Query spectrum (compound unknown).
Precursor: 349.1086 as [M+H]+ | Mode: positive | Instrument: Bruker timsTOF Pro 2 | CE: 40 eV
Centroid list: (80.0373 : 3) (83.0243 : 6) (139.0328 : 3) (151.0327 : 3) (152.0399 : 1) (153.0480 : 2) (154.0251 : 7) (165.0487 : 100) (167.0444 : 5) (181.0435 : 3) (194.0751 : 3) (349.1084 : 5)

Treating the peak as [M+H]+ leaves a neutral of 349.1086 - 1.0073 = 348.1013 Da.
Accurate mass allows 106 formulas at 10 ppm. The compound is C14H16N6O3S (+2.5 ppm, 10 rings plus double bonds).
Working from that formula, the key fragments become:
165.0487 C8H9N2S+, loss of C6H8N4O3
154.0251 C5H4N3O3+, loss of C9H13N3S
139.0328 C6H7N2S+, loss of C8H10N4O3
80.0373 C4H4N2+, loss of C10H13N4O3S
Substructure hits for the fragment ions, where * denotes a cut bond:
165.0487 *Cc1c(C)nc2sc(C)cn12
154.0251 *C(=O)c1c([N+](=O)[O-])cnn1C
80.0373 *c1cnn(C)c1*
Record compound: N-({2,6-dimethylimidazo[2,1-b][1,3]thiazol-5-yl}methyl)-N,1-dimethyl-4-nitro-1H-pyrazole-5-carboxamide [C14H16N6O3S] [N+](=O)([O-])c1cnn(C)c1C(=O)N(C)Cc1c(C)nc2sc(C)cn12
